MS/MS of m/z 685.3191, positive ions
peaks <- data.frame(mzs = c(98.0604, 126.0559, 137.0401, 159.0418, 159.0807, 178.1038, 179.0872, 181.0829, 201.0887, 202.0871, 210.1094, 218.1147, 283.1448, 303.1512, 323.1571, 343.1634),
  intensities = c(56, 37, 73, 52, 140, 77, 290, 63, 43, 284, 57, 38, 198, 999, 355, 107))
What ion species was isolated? [2M+H]+
Proposed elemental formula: C17H21F3N2O2
Label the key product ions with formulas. 323.1571 C17H21F2N2O2+, 181.0829 C11H11F2+, 159.0807 C11H11O+
Candidate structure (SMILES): CC(C)(CNC(=O)C1CCC(=O)NC1)c1cccc(C(F)(F)F)c1
Which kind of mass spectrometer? Bruker timsTOF Pro 2
Which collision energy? 60 eV
Collision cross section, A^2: 247.4
